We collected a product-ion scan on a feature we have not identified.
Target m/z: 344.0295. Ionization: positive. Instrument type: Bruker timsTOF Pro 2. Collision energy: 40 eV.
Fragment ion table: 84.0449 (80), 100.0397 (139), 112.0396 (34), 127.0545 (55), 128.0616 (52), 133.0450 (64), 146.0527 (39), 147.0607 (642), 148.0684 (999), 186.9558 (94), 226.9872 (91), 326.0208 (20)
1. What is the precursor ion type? [M+H]+
2. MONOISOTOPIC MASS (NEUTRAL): 343.0219
3. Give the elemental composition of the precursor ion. C14H16BrFNO3+
4. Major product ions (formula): 226.9872 C10H9BrF+, 186.9558 C7H5BrF+, 148.0684 C10H9F+, 147.0607 C10H8F+, 133.0450 C9H6F+, 127.0545 C10H7+, 100.0397 C4H6NO2+, 84.0449 C4H6NO+
5. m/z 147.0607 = C10H8F+
6. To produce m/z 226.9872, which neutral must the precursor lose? C4H7NO3
7. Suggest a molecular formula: C14H15BrFNO3
8. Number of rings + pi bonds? 7
9. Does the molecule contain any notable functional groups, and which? carboxylic acid, amide, benzene ring, pyrrolidine, aryl fluoride, aryl bromide
10. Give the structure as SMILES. O=C(O)CCC(=O)N1CCCC1c1cc(F)cc(Br)c1
11. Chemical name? 4-[2-(3-bromo-5-fluorophenyl)pyrrolidin-1-yl]-4-oxobutanoic acid
